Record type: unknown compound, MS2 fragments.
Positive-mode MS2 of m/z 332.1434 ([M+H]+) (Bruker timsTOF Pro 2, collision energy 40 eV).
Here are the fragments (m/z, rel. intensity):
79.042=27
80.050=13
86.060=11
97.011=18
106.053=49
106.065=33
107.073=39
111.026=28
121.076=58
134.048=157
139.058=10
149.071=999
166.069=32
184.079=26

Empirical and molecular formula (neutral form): C17H21N3O2S. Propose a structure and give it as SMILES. c1(C(C)NC(=O)N2CC(C)OC(c3ccsc3)C2)ccncc1.
